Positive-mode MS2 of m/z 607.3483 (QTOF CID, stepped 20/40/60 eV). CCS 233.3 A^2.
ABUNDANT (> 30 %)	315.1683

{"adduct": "[2M+Na]+", "formula": "C16H24N2O3", "fragments": "315.1683 C16H24N2NaO3+"}
